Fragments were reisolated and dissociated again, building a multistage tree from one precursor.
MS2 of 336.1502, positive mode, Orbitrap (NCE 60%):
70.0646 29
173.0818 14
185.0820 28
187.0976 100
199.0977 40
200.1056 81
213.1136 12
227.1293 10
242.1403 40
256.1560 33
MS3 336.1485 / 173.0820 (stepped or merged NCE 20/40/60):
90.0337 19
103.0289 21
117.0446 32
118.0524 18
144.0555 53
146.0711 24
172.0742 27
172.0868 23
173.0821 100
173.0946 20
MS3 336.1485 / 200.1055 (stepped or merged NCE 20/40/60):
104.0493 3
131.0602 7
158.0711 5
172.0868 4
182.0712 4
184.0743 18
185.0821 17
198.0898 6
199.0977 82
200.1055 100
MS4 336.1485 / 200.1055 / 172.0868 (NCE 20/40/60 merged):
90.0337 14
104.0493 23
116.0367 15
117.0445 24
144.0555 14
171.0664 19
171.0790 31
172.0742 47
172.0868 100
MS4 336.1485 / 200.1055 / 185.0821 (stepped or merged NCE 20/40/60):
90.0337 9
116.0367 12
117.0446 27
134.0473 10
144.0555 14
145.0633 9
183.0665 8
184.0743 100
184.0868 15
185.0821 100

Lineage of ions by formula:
C15H22N5O2S+, minus C6H13NO2S gives C9H9N4+
C15H22N5O2S+, minus C4H10NO2S gives C11H12N4+, minus CH2N gives C10H10N3+
C15H22N5O2S+, minus C4H10NO2S gives C11H12N4+, minus CH3 gives C10H9N4+
1. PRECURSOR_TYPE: [M+H]+
2. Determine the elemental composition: C15H21N5O2S
3. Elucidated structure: Cc1nc(N2CCC(N(C)S(C)(=O)=O)CC2)c2ccncc2n1
